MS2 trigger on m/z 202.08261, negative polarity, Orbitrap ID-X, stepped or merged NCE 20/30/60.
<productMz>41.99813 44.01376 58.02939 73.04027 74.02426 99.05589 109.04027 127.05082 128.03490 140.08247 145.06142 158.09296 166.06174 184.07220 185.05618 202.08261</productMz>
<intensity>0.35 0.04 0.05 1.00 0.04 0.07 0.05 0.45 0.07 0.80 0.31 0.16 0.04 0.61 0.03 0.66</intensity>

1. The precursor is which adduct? [M-H]-
2. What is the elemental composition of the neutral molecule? C7H13N3O4
3. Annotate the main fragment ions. 184.07220 C7H10N3O3-; 140.08247 C6H10N3O-; 73.04027 C2H5N2O-
4. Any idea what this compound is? Glycyl-l-glutamine
5. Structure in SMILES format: C(CC(NC(=O)CN)C(=O)O)C(N)=O
